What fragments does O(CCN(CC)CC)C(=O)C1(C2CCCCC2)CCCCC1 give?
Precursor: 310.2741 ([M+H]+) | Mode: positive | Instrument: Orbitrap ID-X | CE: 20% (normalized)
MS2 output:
MZ: 81.070 83.086 95.086 100.112 109.101 118.123 165.164 237.186 310.275
Abund: 0.03 0.10 0.09 0.22 0.20 0.03 0.56 0.23 1.00
assignment: [C6H9+] [C6H11+] [C7H11+] [C6H14N+] [C8H13+] [C6H16NO+] [C12H21+] [C15H25O2+] [C19H36NO2+]
